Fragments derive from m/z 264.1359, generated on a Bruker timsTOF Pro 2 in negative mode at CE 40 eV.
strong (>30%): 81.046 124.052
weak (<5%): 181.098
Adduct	[M-H]-
Candidate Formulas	C13H19N3O3 (+2.0 ppm), C11H21F2N3S (+2.8 ppm), C11H24NO4P (-4.2 ppm), C11H16FN7 (-7.3 ppm), C13H22ClF2N (+8.6 ppm); 10 CHNOPSFCl formulas within 10 ppm
Formula	C13H19N3O3
Fragments	124.052 C5H6N3O-, 81.046 C4H5N2-
Groups	amide, pyrimidine
Smiles	[nH]1c(C)cc(NC(=O)CCC2CCC(C)O2)nc1=O
